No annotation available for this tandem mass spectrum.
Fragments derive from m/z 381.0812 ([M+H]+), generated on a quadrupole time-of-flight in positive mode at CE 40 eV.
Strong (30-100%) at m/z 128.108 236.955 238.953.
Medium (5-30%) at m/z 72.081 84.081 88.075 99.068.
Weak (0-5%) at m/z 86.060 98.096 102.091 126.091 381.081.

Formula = C17H21BrN2O3
Smiles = Cc1c(C(=O)NC(C)C2CN(C)CCO2)oc2ccc(Br)cc12
